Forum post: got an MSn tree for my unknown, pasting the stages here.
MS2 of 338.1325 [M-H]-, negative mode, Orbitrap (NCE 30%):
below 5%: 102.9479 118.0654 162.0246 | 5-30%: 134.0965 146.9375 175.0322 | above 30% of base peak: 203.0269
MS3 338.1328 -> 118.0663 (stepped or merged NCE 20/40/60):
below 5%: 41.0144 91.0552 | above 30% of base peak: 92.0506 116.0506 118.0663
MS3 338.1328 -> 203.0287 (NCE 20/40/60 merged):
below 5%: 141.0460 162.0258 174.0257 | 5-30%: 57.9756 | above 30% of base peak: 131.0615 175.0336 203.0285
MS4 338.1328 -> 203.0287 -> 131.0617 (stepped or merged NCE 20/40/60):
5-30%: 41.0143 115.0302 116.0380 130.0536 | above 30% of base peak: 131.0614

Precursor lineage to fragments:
C19H20N3OS- -(C11H12N2OS)-> C8H8N-
C19H20N3OS- -(C9H13N)-> C10H7N2OS- -(C2OS)-> C8H7N2-
Suggest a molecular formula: C19H21N3OS. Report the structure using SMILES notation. Cc1cccc2[nH]c(SCC(=O)N(c3ccccc3)C(C)C)nc12.
